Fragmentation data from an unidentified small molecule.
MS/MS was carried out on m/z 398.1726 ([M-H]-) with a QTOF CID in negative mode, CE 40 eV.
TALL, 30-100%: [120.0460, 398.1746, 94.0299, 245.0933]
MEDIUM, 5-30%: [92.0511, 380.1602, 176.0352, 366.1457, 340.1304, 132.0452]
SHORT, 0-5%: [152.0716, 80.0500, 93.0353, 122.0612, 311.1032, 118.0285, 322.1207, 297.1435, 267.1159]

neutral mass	399.1794
formula	C21H25N3O5
groups	amide; methoxy; benzene ring; pyridine; morpholine
smiles	COCCn1cc(C(=O)Nc2cccc(C(=O)N3CCOCC3)c2C)ccc1=O
